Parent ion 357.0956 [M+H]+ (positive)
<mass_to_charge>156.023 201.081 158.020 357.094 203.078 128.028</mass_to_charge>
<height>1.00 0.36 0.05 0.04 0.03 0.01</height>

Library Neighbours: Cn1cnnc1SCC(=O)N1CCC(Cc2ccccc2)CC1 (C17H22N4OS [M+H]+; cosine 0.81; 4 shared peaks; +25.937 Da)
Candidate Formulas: C16H8N10O (+0.2 ppm), C17H22Cl2N2S (+0.7 ppm), C15H18ClFN4OS (+2.6 ppm), C15H17F5O2S (+3.9 ppm), C14H16N2O9 (+7.7 ppm); 117 CHNOPSFCl formulas within 10 ppm
Formula: C15H18ClFN4OS
Fragments: 201.081 C7H13N4OS+; 156.023 C5H6N3OS+
Smiles: Cc1nnc(SC(C)c2ccc(F)c(Cl)c2)n1CC(=O)N(C)C
Instrument: Bruker timsTOF Pro 2
Collision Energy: 20 eV
Ccs: 176.6
